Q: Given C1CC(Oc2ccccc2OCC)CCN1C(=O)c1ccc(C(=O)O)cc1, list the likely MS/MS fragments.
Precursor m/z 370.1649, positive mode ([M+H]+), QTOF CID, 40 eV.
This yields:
121.0287 9 C7H5O2+
149.0237 100 C8H5O3+
178.0498 3 C9H8NO3+
232.0968 6 C13H14NO3+
CCS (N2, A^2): 192.6
